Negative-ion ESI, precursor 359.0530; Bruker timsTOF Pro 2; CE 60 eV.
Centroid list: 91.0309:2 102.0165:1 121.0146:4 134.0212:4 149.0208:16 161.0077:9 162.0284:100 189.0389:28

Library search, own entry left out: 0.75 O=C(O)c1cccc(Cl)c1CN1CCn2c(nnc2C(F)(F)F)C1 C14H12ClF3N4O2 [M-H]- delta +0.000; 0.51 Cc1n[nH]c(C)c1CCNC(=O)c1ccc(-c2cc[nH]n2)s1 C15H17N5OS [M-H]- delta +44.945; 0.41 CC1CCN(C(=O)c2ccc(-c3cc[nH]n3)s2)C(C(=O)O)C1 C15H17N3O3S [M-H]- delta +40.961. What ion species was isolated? [M-H]-. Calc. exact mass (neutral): 360.0601. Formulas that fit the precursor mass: C14H12ClF3N4O2 (+0.5 ppm), C11H17N6O2PS2 (+3.0 ppm), C12H14FN4O6P (-9.0 ppm); 146 CHNOPSFCl formulas within 10 ppm. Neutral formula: C14H12ClF3N4O2. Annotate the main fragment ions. 189.0389 C6H4F3N4-, 162.0284 C5H3F3N3-, 161.0077 C4F3N4-. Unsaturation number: 9. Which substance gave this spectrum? 4-chloro-3-{[3-(trifluoromethyl)-5H,6H,7H,8H-[1,2,4]triazolo[4,3-a]pyrazin-7-yl]methyl}benzoic acid. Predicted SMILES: O=C(O)c1ccc(Cl)c(CN2CCn3c(nnc3C(F)(F)F)C2)c1.
